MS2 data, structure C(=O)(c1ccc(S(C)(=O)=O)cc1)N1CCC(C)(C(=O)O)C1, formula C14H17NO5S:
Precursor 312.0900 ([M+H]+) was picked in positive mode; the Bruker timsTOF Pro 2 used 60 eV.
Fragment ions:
121.030	100	C7H5O2+
93.034	63	C6H5O+
92.026	21	C6H4O+
104.026	19	C7H4O+
77.039	10	C6H5+
183.014	9
120.021	6	C7H4O2+
CCS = 175.5
